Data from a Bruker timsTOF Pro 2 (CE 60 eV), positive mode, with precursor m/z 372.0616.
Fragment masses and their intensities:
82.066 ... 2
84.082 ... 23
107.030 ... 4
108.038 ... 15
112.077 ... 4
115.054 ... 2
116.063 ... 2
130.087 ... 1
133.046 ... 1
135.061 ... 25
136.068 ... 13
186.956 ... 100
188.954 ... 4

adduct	[M+H]+
neutral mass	371.0532
fragments	186.956 C7H5BrF+; 136.068 C9H9F+; 135.061 C9H8F+; 112.077 C6H10NO+; 108.038 C7H5F+; 107.030 C7H4F+; 84.082 C5H10N+
formula	C16H19BrFNO3
smiles	CC(Cc1ccc(F)c(Br)c1)C(=O)N1CCC(C)(C(=O)O)C1
